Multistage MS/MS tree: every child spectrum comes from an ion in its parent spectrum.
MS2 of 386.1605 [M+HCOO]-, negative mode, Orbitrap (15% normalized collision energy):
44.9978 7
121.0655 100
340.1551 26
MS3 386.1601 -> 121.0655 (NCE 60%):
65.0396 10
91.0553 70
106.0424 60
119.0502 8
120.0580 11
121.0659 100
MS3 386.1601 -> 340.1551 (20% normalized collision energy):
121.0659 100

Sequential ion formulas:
C21H24NO6- -(C13H15NO5)-> C8H9O-
C21H24NO6- -(CH2O2)-> C20H22NO4-
Chemical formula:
C20H23NO4
Please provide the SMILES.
COC(=O)c1cccc(NC(=O)CCCOc2ccc(C)cc2C)c1
